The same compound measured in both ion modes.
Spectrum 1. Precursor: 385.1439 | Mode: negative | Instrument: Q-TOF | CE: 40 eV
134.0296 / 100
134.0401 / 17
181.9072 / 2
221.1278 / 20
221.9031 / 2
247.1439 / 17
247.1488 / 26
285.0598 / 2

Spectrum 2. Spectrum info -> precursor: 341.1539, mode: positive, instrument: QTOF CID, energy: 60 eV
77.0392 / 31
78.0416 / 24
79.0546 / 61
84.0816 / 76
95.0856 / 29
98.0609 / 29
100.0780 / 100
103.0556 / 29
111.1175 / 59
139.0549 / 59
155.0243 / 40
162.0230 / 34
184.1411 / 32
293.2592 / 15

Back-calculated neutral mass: 340.1457 from 385.1439 as [M+HCOO]-, 340.1466 from 341.1539 as [M+H]+.
Q: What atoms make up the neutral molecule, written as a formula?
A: C16H24N2O4S
Q: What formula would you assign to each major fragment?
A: from the [M+H]+ precursor, 162.0230 C5H8NO3S+, 100.0780 C5H10NO+, 95.0856 C7H11+, 79.0546 C6H7+, 77.0392 C6H5+
Q: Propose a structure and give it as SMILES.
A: CC(C)OCc1cccc(CNC(=O)N2CCS(=O)(=O)CC2)c1
